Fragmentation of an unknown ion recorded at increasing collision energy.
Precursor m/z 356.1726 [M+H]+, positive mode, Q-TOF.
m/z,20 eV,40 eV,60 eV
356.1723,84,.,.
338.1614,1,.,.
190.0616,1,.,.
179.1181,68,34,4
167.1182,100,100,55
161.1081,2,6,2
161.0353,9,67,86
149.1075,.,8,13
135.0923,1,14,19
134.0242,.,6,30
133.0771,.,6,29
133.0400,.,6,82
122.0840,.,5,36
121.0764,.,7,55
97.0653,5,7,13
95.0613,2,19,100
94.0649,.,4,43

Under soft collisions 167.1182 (C9H15N2O+) leads; under hard collisions 95.0613 (C5H7N2+) leads.
{"fragments": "179.1181 C10H15N2O+; 167.1182 C9H15N2O+; 161.0353 C8H5N2O2+; 149.1075 C9H13N2+; 135.0923 C8H11N2+; 133.0771 C8H9N2+; 133.0400 C7H5N2O+; 122.0840 C7H10N2+", "formula": "C18H21N5O3", "smiles": "Cc1noc2ncc(C(=O)NCC3CCCOC3c3ccnn3C)cc12"}
